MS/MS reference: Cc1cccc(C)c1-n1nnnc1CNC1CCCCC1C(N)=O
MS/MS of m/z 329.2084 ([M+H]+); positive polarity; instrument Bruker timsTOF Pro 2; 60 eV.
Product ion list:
67.0540(0.03) = C5H7+
77.0383(0.10) = C6H5+
79.0540(0.36) = C6H7+
81.0697(1.00) = C6H9+
83.0850(0.03) = C6H11+
91.0545(0.05) = C7H7+
93.0698(0.07) = C7H9+
95.0493(0.10) = C6H7O+
95.0857(0.07) = C7H11+
103.0537(0.02) = C8H7+
109.0648(0.05) = C7H9O+
110.0966(0.20) = C7H12N+
126.0914(0.03) = C7H12NO+
138.0915(0.04) = C8H12NO+
Ion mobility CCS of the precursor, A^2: 181.3
